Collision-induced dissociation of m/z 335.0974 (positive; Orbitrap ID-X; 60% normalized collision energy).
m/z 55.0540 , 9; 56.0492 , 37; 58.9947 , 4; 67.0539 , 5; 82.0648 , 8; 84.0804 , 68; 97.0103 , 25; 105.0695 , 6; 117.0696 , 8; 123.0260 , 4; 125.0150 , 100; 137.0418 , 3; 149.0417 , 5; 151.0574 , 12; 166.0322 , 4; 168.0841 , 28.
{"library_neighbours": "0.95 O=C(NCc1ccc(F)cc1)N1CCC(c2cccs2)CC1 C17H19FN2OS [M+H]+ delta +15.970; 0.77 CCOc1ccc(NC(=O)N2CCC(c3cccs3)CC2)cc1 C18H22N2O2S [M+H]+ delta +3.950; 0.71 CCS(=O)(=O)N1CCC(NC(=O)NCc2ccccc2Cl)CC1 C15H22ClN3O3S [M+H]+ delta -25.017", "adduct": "[M+H]+", "formula": "C17H19ClN2OS", "precursor_ion": "C17H20ClN2OS+", "fragments": "168.0841 C9H14NS+; 151.0574 C9H11S+; 125.0150 C7H6Cl+; 97.0103 C5H5S+; 84.0804 C5H10N+; 82.0648 C5H8N+; 56.0492 C3H6N+; 55.0540 C4H7+", "smiles": "O=C(NCc1ccc(Cl)cc1)N1CCC(c2ccsc2)CC1"}
